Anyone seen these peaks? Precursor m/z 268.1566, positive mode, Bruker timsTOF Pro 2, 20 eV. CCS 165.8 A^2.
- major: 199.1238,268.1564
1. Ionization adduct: [M+H]+
2. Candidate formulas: C15H17N5 (+3.5 ppm), C7H21N7O2S (+5.9 ppm), C10H23FN3O2P (-7.0 ppm), C12H23F2NOS (+9.3 ppm); 13 CHNOPSFCl formulas within 10 ppm
3. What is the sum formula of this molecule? C15H17N5
4. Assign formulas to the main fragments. 199.1238 C13H15N2+
5. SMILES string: N#Cc1cccc(CN2CCCCC2c2nnc[nH]2)c1
